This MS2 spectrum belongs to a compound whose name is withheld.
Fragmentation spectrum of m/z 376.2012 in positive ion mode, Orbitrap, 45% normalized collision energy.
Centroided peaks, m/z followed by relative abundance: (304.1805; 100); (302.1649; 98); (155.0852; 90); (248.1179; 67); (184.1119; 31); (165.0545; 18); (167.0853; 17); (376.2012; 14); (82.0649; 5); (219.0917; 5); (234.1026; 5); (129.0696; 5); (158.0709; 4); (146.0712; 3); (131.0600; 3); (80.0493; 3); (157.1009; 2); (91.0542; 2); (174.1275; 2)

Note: [M+H]+ assumed; M = 376.2012 - 1.0073 = 375.1939 Da.
Mass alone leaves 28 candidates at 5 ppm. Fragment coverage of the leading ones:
C23H25N3O2 -2.0 ppm, 96%
C16H22FN9O +2.1 ppm, 79%
C14H27FN7O2P -2.3 ppm, 76%
C10H24F3N9O3 -4.0 ppm, 67%
C23H25N3O2 is favoured by the fragmentation data (-2.0 ppm; RDBE 13).
Annotated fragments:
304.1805 C20H22N3+, loss of C3H4O2
302.1649 C20H20N3+, loss of C3H6O2
234.1026 C15H12N3+, loss of C8H14O2
155.0852 C12H11+, loss of C11H15N3O2
82.0649 C5H8N+, loss of C18H18N2O2
Structural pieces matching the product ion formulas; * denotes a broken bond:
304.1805 *c1nc(N2CCC(Cc3ccccc3)CC2)c2ccccc2n1
302.1649 *c1nc(N2CCC(Cc3ccccc3)CC2)c2ccccc2n1
82.0649 *C1CCN(*)CC1
The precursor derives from ethyl 4-(4-benzylpiperidin-1-yl)quinazoline-2-carboxylate (C23H25N3O2), SMILES CCOC(=O)c1nc(N2CCC(Cc3ccccc3)CC2)c2ccccc2n1.
